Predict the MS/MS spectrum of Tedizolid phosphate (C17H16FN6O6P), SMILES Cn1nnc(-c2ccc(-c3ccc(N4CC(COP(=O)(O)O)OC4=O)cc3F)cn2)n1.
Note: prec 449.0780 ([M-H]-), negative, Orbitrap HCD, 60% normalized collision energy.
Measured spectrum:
BEGIN PEAKS
m=78.9584;h=100
m=95.9612;h=6
m=96.9690;h=58
m=137.0001;h=6
m=322.0513;h=4
END PEAKS
